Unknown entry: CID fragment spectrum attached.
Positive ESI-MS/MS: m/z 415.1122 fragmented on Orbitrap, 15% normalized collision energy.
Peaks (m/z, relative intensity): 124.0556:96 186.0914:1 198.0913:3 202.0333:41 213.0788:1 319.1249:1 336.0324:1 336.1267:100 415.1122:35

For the [M+H]+ case the neutral comes to 415.1122 - 1.0073 = 414.1049 Da.
Mass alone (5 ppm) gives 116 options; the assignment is C21H19FN2O4S, error -0.1 ppm, RDBE 13.
Given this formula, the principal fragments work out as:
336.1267 C20H17FN2O2+, loss of CH3O2S
202.0333 C8H9FNO2S+, loss of C13H11NO2
198.0913 C13H12NO+, loss of C8H8FNO3S
124.0556 C7H7FN+, loss of C14H13NO4S
Fragment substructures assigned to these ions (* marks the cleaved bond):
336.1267 *N(CC(=O)Nc1ccc(Oc2ccccc2)cc1)c1ccccc1F
202.0333 *CN(c1ccccc1F)S(C)(=O)=O
124.0556 *CN(*)c1ccccc1F
Best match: CS(=O)(=O)N(CC(=O)Nc1ccc(Oc2ccccc2)cc1)c1ccccc1F [C21H19FN2O4S]
